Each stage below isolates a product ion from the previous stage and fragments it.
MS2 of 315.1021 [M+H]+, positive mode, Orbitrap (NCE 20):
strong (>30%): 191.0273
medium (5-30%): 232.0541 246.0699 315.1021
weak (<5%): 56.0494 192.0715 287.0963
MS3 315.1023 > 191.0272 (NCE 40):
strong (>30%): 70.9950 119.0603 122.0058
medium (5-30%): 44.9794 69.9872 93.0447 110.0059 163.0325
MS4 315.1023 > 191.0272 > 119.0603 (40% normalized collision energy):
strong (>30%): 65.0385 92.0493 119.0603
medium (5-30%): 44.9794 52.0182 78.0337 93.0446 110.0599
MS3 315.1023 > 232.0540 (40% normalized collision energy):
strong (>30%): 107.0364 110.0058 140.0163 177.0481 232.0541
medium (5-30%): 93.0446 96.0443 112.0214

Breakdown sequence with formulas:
C14H15N6OS+ -(C5H8N4)-> C9H7N2OS+
C14H15N6OS+ -(C3H5N3)-> C11H10N3OS+
Molecular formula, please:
C14H14N6OS
Putative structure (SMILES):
Cc1nc(-n2cccc2)sc1C(=O)N1CC(n2ccnn2)C1
